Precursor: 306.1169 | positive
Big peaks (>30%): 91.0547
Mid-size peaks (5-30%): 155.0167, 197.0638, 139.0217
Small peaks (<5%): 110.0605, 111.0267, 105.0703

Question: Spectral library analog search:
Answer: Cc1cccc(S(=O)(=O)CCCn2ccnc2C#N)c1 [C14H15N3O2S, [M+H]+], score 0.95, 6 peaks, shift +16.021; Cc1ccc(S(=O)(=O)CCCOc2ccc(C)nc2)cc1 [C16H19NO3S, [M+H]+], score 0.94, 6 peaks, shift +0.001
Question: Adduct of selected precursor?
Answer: [M+H]+
Question: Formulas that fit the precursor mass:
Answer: C11H14F3N5O2 (-1.1 ppm), C16H19NO3S (+3.5 ppm), C10H19ClF3N3O2 (-7.1 ppm), C8H18ClF2N5O3 (+9.8 ppm); 38 CHNOPSFCl formulas within 10 ppm
Question: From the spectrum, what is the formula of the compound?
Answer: C16H19NO3S
Question: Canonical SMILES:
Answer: O(CCCS(=O)(=O)c1cccc(C)c1)c1cccnc1C
Question: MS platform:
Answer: Bruker timsTOF Pro 2
Question: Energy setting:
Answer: 40 eV
Question: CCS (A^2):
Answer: 170.3
